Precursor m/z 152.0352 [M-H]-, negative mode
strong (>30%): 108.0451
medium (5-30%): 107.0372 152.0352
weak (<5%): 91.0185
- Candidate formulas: C5H9F2NS (+0.7 ppm), C7H7NO3 (-0.8 ppm)
- Neutral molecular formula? C7H7NO3
- Which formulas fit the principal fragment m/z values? 108.0451 C6H6NO-; 107.0372 C6H5NO-
- What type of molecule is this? Benzoic acids and derivatives
- Assigned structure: Nc1cc(C(=O)O)ccc1O
- Compound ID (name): 3-Amino-4-hydroxybenzoic acid
- Source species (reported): Streptomyces griseus
- MS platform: Orbitrap ID-X
- CE: NCE 20/30/60 merged
